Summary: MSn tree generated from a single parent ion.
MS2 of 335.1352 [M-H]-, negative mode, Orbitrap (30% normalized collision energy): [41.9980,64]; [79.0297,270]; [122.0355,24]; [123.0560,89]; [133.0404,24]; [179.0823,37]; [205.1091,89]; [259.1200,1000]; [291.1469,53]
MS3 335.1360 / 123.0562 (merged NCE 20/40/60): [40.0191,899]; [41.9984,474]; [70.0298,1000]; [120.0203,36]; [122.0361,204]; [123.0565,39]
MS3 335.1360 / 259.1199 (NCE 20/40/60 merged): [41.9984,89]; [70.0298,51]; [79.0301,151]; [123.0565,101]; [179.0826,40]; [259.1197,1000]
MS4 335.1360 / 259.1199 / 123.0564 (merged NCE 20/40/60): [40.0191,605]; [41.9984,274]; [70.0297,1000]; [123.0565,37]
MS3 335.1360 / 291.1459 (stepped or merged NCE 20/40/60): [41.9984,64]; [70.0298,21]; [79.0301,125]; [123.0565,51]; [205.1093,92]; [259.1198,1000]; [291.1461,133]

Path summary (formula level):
C15H19N4O5-, minus C9H12N2O4 gives C6H7N2O-
C15H19N4O5-, minus C2H4O3 gives C13H15N4O2-, minus C7H8N2O gives C6H7N2O-
C15H19N4O5-, minus CO2 gives C14H19N4O3-
Q: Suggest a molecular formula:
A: C15H20N4O5
Q: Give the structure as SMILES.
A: COCCC(=O)N1CCC(NC(=O)c2cnc(C(=O)O)cn2)CC1
